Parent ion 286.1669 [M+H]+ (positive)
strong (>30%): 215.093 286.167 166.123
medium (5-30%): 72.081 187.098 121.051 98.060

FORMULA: C15H19N5O
FRAGMENTS: 215.093 C11H11N4O+; 187.098 C10H11N4+; 166.123 C10H16NO+; 121.051 C5H5N4+; 98.060 C5H8NO+; 72.081 C4H10N+
NEUTRAL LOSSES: C4H9N (pyrrolidine) to 215.093
SMILES: N#Cc1ccnc(NC2CCC(C(=O)N3CCCC3)C2)n1
INSTRUMENT: Bruker timsTOF Pro 2
COLLISION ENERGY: 20 eV
CCS: 167.2
